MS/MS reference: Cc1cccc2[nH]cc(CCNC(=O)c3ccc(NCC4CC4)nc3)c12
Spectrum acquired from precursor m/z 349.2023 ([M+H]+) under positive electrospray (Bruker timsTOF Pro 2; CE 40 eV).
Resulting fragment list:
dominant (30-100%): m/z 121.0400 [C6H5N2O+] 175.0872 [C10H11N2O+] 158.0970 [C11H12N+]
intermediate (5-30%): m/z 204.1136 [C11H14N3O+] 133.0404 [C7H5N2O+] 143.0732 [C10H9N+] 148.0998 [C9H12N2+] 157.0888 [C11H11N+] 170.0970 162.0667 [C8H8N3O+] 150.0668 [C7H8N3O+] 93.0448 [C5H5N2+]
minor (0-5%): m/z 192.1130 [C10H14N3O+] 106.0530 [C6H6N2+] 147.0556 [C8H7N2O+] 146.0602 [C9H8NO+]
CCS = 185.2
